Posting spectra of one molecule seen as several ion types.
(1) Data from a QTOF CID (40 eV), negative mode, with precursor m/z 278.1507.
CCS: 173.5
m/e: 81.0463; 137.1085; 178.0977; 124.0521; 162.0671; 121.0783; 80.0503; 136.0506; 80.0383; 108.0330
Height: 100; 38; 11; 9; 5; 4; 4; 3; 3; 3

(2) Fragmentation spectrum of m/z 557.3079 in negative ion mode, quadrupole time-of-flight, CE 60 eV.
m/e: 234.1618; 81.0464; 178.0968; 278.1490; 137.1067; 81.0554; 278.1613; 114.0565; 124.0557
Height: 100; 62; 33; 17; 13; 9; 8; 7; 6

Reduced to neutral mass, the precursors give 279.1580 from 278.1507 as [M-H]-; 279.1576 from 557.3079 as [2M-H]-.
Question: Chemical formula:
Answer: C14H21N3O3
Question: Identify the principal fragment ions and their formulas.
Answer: from the [2M-H]- precursor, 278.1490 C14H20N3O3-; 234.1618 C13H20N3O-; 178.0968 C9H12N3O-; 137.1067 C8H13N2-; 81.0464 C4H5N2-
Question: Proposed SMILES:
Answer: c1(C)c(C(=O)N2CCC(C(=O)O)C2)cnn1C(C)(C)C
Question: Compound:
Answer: 1-(1-tert-butyl-5-methyl-1H-pyrazole-4-carbonyl)pyrrolidine-3-carboxylic acid
